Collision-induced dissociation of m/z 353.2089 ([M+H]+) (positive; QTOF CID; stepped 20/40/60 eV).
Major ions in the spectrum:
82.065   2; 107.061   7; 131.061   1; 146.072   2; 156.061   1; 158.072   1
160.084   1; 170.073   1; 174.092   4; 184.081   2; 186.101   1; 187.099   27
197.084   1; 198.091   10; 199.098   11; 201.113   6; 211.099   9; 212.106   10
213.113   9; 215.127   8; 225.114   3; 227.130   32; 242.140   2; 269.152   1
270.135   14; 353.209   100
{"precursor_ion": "C19H25N6O+", "fragments": "270.135 C14H16N5O+; 227.130 C13H15N4+; 213.113 C12H13N4+; 211.099 C12H11N4+; 201.113 C11H13N4+; 199.098 C11H11N4+; 187.099 C10H11N4+; 107.061 C6H7N2+", "formula": "C19H24N6O", "smiles": "CCC(C)(C#N)C(=O)N1CCC(c2nccc(-c3cnn(C)c3)n2)CC1"}
